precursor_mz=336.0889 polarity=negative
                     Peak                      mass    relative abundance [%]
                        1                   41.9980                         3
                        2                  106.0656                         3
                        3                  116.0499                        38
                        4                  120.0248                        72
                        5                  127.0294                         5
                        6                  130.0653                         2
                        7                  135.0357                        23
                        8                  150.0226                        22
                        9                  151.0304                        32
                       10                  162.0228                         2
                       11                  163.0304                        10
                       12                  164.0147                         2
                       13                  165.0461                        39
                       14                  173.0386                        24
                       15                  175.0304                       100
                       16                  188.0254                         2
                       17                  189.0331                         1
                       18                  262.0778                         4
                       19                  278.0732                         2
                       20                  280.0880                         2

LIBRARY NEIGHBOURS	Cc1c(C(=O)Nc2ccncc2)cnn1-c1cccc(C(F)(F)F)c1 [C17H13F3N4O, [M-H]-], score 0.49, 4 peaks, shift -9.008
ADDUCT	[M-H]-
NEUTRAL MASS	337.0975
FORMULA	C17H12FN5O2
DIAGNOSTIC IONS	41.9980 = cyanate
SMILES	Cc1ccccc1NC(=O)c1nnn2c1c(=O)[nH]c1cc(F)ccc12
NAME	7-FLUORO-N-(2-METHYLPHENYL)-4-OXO-4H,5H-[1,2,3]TRIAZOLO[1,5-A]QUINOXALINE-3-CARBOXAMIDE
INSTRUMENT	Orbitrap ID-X
COLLISION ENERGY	NCE 60%
